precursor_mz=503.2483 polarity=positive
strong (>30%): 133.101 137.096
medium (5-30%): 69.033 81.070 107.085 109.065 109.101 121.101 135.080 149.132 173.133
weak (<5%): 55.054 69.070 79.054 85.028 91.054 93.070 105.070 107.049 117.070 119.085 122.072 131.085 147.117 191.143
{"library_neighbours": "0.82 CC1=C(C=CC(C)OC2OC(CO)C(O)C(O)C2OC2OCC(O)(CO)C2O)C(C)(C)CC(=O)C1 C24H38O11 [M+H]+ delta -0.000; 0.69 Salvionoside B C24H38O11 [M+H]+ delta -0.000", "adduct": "[M+H]+", "neutral_mass": "502.2414", "candidate_formulas": "C23H40Cl2N6S (-0.4 ppm), C29H31F5N2 (+0.6 ppm), C24H38O11 (-0.8 ppm), C23H36F2N4O4S (-3.0 ppm); 118 CHNOPSFCl formulas within 5 ppm", "formula": "C24H38O11", "class": "Fatty acyl glycosides", "np_class": "Terpenoids > Apocarotenoids", "name": "Eriojaposide A", "smiles": "CC1=CC(=O)CC(C)(C)C1C=CC(C)OC1OC(COC2OCC(O)C(O)C2O)C(O)C(O)C1O", "instrument": "Orbitrap ID-X", "collision_energy": "NCE 60%"}
